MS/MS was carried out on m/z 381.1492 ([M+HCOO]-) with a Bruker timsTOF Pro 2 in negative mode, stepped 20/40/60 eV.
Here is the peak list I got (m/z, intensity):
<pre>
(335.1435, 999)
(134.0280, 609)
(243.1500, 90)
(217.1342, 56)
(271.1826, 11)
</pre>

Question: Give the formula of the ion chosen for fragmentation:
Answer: C18H25N2O5S-
Question: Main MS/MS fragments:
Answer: 335.1435 C17H23N2O3S-, 243.1500 C15H19N2O-, 217.1342 C13H17N2O-, 134.0280 C4H8NO2S-
Question: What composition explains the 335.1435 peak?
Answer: C17H23N2O3S-
Question: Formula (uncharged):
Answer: C17H24N2O3S
Question: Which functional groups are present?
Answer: sulfone; urea; benzene ring
Question: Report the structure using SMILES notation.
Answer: O=S1(=O)CCN(C(=O)NCC2(C)CCCc3ccccc32)CC1
